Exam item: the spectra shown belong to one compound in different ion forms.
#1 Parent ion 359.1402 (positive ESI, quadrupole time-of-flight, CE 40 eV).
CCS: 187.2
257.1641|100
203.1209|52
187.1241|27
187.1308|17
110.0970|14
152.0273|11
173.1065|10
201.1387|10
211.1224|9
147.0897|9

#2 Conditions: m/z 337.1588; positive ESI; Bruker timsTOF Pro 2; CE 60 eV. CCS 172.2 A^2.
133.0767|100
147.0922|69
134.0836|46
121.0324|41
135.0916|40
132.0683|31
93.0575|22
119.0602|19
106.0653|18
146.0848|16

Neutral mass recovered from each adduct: 336.1510 from 359.1402 as [M+Na]+; 336.1515 from 337.1588 as [M+H]+.
{"formula": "C17H24N2O3S", "fragments": "from the [M+Na]+ precursor, 257.1641 C16H21N2O+; 211.1224 C14H15N2+; 203.1209 C9H19N2OS+; 201.1387 C13H17N2+; 173.1065 C11H13N2+", "name": "1-[4-(cyclopropylmethyl)-1,2,3,4-tetrahydroquinoxalin-1-yl]-4-methanesulfonylbutan-1-one", "smiles": "CS(=O)(=O)CCCC(=O)N1CCN(CC2CC2)c2ccccc21"}
